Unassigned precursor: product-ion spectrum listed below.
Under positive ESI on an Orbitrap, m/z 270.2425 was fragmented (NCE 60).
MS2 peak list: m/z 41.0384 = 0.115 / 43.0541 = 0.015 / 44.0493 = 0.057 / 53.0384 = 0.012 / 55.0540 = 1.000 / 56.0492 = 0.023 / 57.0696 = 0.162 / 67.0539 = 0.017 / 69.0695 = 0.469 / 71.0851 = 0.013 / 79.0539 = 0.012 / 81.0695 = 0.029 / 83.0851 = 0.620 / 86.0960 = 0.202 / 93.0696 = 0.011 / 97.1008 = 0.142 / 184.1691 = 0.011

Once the [M+H]+ adduct is accounted for, M = 270.2425 - 1.0073 = 269.2352 Da.
Note: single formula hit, C16H31NO2, err -0.9 ppm, RDBE 2 (window 5 ppm).
Here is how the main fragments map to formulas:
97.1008 C7H13+, loss of C9H19NO2
86.0960 C5H12N+, loss of C11H20O2
83.0851 C6H11+, loss of C10H21NO2
69.0695 C5H9+, loss of C11H23NO2
57.0696 C4H9+, loss of C12H23NO2; butyl cation
55.0540 C4H7+, loss of C12H25NO2
44.0493 C2H6N+, loss of C14H26O2
41.0384 C3H5+, loss of C13H27NO2
Fragment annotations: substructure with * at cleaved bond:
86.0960 *NCC(*)(C)CC
57.0696 *CCCC
55.0540 *CCCC
The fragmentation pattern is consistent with CCCCC1CCC(C(=O)NCC(C)(O)CC)CC1, formula C16H31NO2.
